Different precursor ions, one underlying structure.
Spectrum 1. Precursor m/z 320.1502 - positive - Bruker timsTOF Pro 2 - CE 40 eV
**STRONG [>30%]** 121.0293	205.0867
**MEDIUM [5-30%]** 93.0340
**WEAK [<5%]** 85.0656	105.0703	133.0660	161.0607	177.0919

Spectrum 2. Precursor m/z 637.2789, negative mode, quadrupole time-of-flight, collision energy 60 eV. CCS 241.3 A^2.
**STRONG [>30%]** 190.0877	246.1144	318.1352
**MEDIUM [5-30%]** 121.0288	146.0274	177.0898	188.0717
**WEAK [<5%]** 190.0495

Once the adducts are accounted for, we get 319.1429 from 320.1502 as [M+H]+, 319.1431 from 637.2789 as [2M-H]-.
{"formula": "C17H21NO5", "fragments": "from the [M+H]+ precursor, 205.0867 C12H13O3+; 121.0293 C7H5O2+; 93.0340 C6H5O+; 85.0656 C5H9O+", "smiles": "O=C(O)C1CCCN1C(=O)c1cccc(OCC2CCCO2)c1"}
